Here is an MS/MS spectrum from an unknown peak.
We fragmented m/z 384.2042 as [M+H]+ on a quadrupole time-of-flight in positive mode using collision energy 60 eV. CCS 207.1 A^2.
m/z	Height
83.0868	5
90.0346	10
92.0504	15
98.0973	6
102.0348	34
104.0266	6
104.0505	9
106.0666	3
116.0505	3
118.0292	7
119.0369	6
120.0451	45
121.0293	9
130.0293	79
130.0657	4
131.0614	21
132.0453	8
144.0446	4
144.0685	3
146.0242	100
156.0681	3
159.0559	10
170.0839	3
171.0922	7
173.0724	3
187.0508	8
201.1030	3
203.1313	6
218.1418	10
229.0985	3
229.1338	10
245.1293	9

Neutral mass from [M+H]+: 384.2042 - 1.0073 = 383.1969 Da.
Only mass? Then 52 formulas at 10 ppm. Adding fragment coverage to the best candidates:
C17H26FN5O4 +0.1 ppm, 97%
C20H25N5O3 +3.1 ppm, 100%
C15H26ClN9O +5.3 ppm, 99%
C14H26N9O2P +5.8 ppm, 99%
C15H23F2N9O -6.4 ppm, 98%
Coverage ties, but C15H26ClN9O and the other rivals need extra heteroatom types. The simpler C20H25N5O3 is right (+3.1 ppm; RDBE 11).
Identify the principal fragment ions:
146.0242 C8H4NO2+, loss of C12H22N4O
131.0614 C8H7N2+, loss of C12H19N3O3
130.0293 C8H4NO+, loss of C12H22N4O2
120.0451 C7H6NO+, loss of C13H20N4O2
102.0348 C7H4N+, loss of C13H22N4O3
92.0504 C6H6N+, loss of C14H20N4O3
90.0346 C6H4N+, loss of C14H22N4O3
Cleaved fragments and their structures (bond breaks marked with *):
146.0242 *C(=O)Nc1ccc(C(*)=O)cc1
92.0504 *Nc1ccc(*)cc1
90.0346 *Nc1ccc(*)cc1
The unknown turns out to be N-[4-(4-methylpiperidine-1-carbonyl)phenyl]-1-(oxolan-3-yl)-1H-1,2,3-triazole-4-carboxamide; its formula is C20H25N5O3 and its SMILES is C1COCC1n1cc(C(=O)Nc2ccc(C(=O)N3CCC(C)CC3)cc2)nn1.
